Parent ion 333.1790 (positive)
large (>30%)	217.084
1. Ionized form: [M+H]+
2. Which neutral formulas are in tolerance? C11H21FN8O3 (-1.0 ppm), C19H25FN2S (-1.6 ppm), C16H23F3N2O2 (+1.7 ppm); 36 CHNOPSFCl formulas within 10 ppm
3. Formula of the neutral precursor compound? C16H23F3N2O2
4. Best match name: 2-amino-N-{[3,5-dimethyl-4-(2,2,2-trifluoroethoxy)phenyl]methyl}-N,2-dimethylpropanamide
5. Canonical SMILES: Cc1cc(CN(C)C(=O)C(C)(C)N)cc(C)c1OCC(F)(F)F
6. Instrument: Bruker timsTOF Pro 2
7. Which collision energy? 20 eV
8. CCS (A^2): 182.1
